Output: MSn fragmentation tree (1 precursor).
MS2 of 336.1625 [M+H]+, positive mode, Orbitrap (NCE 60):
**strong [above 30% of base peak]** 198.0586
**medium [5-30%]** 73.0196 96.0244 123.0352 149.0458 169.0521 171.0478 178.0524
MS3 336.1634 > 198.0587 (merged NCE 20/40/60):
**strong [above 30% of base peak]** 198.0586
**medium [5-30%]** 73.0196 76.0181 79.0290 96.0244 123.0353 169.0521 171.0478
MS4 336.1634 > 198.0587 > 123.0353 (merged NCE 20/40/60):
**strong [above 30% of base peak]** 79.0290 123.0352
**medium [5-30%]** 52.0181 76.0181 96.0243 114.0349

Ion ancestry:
C16H20F2N5O+ -(C9H14O)-> C7H6F2N5+
Formula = C16H19F2N5O
Smiles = c1cc2nnc(C(F)F)n2nc1N1CC2(CCOCC2)C1C1CC1
